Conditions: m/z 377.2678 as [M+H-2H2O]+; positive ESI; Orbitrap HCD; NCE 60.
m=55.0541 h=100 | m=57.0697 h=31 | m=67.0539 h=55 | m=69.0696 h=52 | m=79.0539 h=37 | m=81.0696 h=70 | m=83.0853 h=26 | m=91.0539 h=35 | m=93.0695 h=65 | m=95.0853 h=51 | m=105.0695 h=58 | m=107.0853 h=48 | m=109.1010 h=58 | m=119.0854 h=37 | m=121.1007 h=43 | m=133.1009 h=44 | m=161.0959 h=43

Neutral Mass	412.2825
Formula	C23H40O6
Fragments	109.1010 C8H13+; 105.0695 C8H9+; 93.0695 C7H9+; 81.0696 C6H9+; 55.0541 C4H7+
Class	Lipids and lipid-like molecules > Prenol lipids > Diterpenoids
Groups	carboxylic acid, alcohol
Smiles	CC(=CC(C)CC(CO)CC(C)CC(C)C(C)O)C=C(CC(C)C(=O)O)C(=O)O
